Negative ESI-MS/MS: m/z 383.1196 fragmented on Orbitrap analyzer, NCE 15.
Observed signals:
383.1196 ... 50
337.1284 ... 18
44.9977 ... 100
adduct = [M+Cl]-
neutral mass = 348.1508
formula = C18H24N2O3S
smiles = O=C(NCCCc1ccccc1)NCC(OCCO)c1cccs1
